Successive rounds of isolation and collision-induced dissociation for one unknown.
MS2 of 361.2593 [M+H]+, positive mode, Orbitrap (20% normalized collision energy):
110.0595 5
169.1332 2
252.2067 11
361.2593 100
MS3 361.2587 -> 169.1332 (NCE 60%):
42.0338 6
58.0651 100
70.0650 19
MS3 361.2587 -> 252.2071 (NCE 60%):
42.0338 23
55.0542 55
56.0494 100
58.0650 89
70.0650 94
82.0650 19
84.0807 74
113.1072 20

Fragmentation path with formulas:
C20H33N4O2+ -(C11H16N2O)-> C9H17N2O+
C20H33N4O2+ -(C6H7NO)-> C14H26N3O+
FORMULA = C20H32N4O2
SMILES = Cc1noc(C)c1CN1CCC(OCC#CCN2CCN(C)CC2)CC1
